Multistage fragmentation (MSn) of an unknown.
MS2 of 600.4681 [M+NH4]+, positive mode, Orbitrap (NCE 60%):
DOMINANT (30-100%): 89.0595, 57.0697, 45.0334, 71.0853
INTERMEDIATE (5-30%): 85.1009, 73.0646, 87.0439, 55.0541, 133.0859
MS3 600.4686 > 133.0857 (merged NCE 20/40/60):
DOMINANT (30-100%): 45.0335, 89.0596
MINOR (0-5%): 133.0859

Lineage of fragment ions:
C30H66NO10+ -(C24H53NO7)-> C6H13O3+
Elemental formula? C30H62O10
How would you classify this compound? Organooxygen compounds / Ethers
Assigned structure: CCCCCCCCCCCCOCCOCCOCCOCCOCCOCCOCCOCCOCCO
Q: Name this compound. Polidocanol
